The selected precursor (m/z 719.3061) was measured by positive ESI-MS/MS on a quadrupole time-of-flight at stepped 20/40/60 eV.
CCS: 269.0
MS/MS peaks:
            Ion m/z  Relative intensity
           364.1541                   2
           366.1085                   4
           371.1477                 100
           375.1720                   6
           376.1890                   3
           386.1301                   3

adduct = [2M+Na]+
formula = C20H20N4O2
fragments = 371.1477 C20H20N4NaO2+
